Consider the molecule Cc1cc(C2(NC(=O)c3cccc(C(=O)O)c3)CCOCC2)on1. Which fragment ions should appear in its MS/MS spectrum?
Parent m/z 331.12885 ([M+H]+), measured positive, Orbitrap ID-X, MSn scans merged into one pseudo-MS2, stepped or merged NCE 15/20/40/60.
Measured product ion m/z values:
strong (>30%): 83.04902 [C5H7O+] 166.08640 [C9H12NO2+]
medium (5-30%): 55.05417 [C4H7+] 65.03849 [C5H5+] 67.05406 [C5H7+] 82.02854 [C4H4NO+] 136.07562 [C8H10NO+] 166.05040 [C8H8NO3+]
